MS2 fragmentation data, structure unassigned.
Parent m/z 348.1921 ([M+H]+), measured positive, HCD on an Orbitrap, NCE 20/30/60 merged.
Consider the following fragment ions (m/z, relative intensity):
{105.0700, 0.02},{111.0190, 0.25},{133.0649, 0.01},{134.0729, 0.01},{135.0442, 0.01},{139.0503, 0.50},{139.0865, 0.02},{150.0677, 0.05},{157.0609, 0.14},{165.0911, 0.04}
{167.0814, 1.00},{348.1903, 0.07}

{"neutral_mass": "347.1845", "precursor_ion": "C18H26N3O4+", "fragments": "167.0814 C8H11N2O2+; 150.0677 C9H10O2+; 139.0503 C6H7N2O2+", "formula": "C18H25N3O4", "rdbe": "8", "groups": "amide, methoxy, benzene ring, pyrazole", "smiles": "CCOc1nn(CC)cc1C(=O)NCCc1ccc(OC)c(OC)c1"}
